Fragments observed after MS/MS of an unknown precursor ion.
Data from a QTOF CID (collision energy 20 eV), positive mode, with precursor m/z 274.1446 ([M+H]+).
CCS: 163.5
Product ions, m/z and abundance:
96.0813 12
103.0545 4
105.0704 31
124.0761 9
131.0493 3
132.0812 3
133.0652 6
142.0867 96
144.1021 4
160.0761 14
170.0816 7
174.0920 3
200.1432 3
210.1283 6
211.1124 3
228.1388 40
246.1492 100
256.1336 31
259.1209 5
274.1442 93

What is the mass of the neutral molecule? 273.1365
Precursor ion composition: C16H20NO3+
Fragment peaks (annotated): 256.1336 C16H18NO2+; 246.1492 C15H20NO2+; 228.1388 C15H18NO+; 160.0761 C10H10NO+; 142.0867 C7H12NO2+; 124.0761 C7H10NO+; 105.0704 C8H9+; 96.0813 C6H10N+
Peak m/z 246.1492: C15H20NO2+
What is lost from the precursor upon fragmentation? H2O (water) to 256.1336, CO (carbon monoxide) to 246.1492, CH2O2 (formic acid (or H2O + CO)) to 228.1388
Predicted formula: C16H19NO3
Determine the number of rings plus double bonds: 8
Functional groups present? carboxylic acid; amide; benzene ring; piperidine
Enter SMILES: CC1CC(C(=O)O)CCN1C(=O)C1Cc2ccccc21
